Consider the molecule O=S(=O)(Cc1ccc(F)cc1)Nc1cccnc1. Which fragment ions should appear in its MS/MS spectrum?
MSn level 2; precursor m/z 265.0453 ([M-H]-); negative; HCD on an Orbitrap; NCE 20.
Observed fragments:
92.0375 <14>;
155.9993 <73>;
201.0826 <5>;
265.0444 <100>
